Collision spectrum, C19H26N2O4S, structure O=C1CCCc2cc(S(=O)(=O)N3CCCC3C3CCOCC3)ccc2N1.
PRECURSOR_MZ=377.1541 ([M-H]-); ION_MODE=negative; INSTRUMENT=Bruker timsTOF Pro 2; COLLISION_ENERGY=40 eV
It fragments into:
Dominant, above 30% of base peak: 159.069 175.065 377.151. Intermediate, 5-30%: 147.031 158.063 180.014 223.032. Minor, below 5%: 134.060.
